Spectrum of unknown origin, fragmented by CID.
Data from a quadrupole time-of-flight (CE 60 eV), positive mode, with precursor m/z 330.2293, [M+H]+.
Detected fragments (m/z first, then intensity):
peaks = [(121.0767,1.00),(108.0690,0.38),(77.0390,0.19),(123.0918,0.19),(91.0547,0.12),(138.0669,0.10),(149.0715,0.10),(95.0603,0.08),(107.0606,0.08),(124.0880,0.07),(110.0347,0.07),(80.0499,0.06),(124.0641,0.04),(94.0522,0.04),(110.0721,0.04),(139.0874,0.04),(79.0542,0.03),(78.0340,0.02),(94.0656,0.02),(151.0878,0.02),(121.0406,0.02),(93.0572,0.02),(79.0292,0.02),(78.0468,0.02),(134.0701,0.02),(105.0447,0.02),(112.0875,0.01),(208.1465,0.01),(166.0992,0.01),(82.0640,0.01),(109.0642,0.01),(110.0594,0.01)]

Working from [M+H]+: M = 330.2293 - 1.0073 = 329.2220 Da.
The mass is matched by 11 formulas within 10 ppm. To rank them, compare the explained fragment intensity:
C18H27N5O +1.4 ppm, 99%
C15H28FN5O2 -2.1 ppm, 94%
C16H32N3O2P -3.6 ppm, 94%
Best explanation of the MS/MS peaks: C18H27N5O (+1.4 ppm, RDBE 8).
Fragment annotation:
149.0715 C8H9N2O+, loss of C10H19N3
138.0669 C6H8N3O+, loss of C12H20N2
123.0918 C7H11N2+, loss of C11H17N3O
121.0767 C7H9N2+, loss of C11H19N3O
108.0690 C6H8N2+, loss of C12H20N3O
Bond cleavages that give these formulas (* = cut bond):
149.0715 *C(=O)c1cc(C)nnc1CC
138.0669 *C(=O)Nc1cnn(*)c1CC
123.0918 *c1cc(C)nnc1CC
121.0767 *c1cc(C)nnc1CC
In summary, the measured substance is CCc1nnc(C)cc1C(=O)Nc1cnn(CCC(C)C)c1CC, of composition C18H27N5O.
